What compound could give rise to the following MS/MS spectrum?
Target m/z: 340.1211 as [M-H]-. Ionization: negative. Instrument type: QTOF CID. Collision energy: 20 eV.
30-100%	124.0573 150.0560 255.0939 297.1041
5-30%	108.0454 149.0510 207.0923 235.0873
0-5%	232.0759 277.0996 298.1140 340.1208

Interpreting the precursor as [M-H]- gives M = 340.1211 + 1.0073, i.e. 341.1284 Da.
The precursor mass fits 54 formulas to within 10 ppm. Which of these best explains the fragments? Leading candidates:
C9H20FN7O4S +0.7 ppm, 100%
C17H16FN5O2 -1.3 ppm, 100%
C12H17ClFN9 +1.3 ppm, 100%
C12H16F5N5O +2.6 ppm, 100%
C12H19N7O3S +4.0 ppm, 100%
The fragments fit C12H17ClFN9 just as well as C17H16FN5O2, but the true formula is C17H16FN5O2 (-1.3 ppm, RDBE 12).
Interpreting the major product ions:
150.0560 C8H8NO2-, loss of C9H7FN4
108.0454 C6H6NO-, loss of C11H9FN4O
Candidate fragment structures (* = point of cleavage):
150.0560 *Oc1ccccc1NC(C)=O
108.0454 *Nc1ccccc1O*
Everything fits CC(=O)Nc1ccccc1OCc1nnnn1-c1cc(C)ccc1F, a C17H16FN5O2 molecule.
